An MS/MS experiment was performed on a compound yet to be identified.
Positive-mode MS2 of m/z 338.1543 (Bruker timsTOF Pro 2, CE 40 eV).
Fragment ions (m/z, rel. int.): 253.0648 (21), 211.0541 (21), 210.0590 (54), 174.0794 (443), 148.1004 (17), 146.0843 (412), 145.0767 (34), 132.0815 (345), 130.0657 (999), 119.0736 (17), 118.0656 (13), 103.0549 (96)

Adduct [M+H]+ -> M = 338.1543 - 1.0073 = 337.1470 Da
Mass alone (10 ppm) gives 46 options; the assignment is C16H23N3O3S, error +3.0 ppm, RDBE 7.
Fragment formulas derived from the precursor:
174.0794 C10H10N2O+, loss of C6H14NO2S
146.0843 C9H10N2+, loss of C7H14NO3S
132.0815 C9H10N+, loss of C7H14N2O3S
130.0657 C9H8N+, loss of C7H16N2O3S
103.0549 C8H7+, loss of C8H17N3O3S
Final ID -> CC(C)=CCNC(=O)N1CCc2c(cccc2NS(C)(=O)=O)C1 | C16H23N3O3S
